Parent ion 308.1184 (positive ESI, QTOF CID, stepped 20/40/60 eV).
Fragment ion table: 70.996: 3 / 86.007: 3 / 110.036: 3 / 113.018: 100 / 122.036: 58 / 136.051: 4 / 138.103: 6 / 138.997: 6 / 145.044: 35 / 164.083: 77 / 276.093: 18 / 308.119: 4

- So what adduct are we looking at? [M+H]+
- Proposed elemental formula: C13H17N5O2S
- Predicted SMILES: COCc1csc(NC(=O)Nc2cc(C3CC3C)n[nH]2)n1
- What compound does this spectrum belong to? 3-[4-(methoxymethyl)-1,3-thiazol-2-yl]-1-[3-(2-methylcyclopropyl)-1H-pyrazol-5-yl]urea
